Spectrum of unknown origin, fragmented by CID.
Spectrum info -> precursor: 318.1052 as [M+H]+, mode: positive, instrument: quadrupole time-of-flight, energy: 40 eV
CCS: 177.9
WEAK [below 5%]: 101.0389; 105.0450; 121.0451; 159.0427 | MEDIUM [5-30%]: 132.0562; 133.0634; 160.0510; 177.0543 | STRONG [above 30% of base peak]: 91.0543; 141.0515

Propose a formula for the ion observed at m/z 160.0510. C8H6N3O+
Elemental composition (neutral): C16H13F2N3O2
Notes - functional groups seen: carboxylic acid; aniline nitrogen; benzene ring; pyrazole
Annotated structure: C(F)(F)c1ccc(CNc2ccc3[nH]nc(C(=O)O)c3c2)cc1
